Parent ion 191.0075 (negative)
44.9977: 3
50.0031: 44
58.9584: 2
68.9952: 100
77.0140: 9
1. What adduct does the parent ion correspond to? [M-H]-
2. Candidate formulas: C6H3F3N2O2 (+0.6 ppm), C7H7F2O2P (-2.1 ppm), C8H7ClF2O (-3.0 ppm); 4 CHNOPSFCl formulas within 5 ppm
3. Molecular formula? C6H3F3N2O2
4. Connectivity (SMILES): O=C(O)c1nccc(C(F)(F)F)n1
5. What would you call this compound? 4-(trifluoromethyl)pyrimidine-2-carboxylic acid
6. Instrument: Orbitrap ID-X
7. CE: NCE 60
